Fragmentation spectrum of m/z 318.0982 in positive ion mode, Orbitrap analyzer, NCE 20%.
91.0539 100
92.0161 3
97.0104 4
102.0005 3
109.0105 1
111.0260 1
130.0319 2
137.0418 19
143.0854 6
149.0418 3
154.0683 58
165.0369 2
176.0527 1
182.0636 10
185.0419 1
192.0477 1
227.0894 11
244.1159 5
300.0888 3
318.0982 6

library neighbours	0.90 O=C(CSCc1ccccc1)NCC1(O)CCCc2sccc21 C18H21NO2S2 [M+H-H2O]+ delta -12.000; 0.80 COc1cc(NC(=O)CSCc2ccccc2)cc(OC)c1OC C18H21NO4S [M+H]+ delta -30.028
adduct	[M+H]+
neutral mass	317.0908
candidate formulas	C17H19NOS2 (+0.4 ppm), C9H13ClFN9O (-2.0 ppm), C12H14F3N5S (-4.0 ppm), C8H20ClN5O4S (-4.8 ppm); 28 CHNOPSFCl formulas within 5 ppm
formula	C17H19NOS2
precursor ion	C17H20NOS2+
smiles	c1cccc(CSCC(=O)NCC2(c3ccsc3)CC2)c1
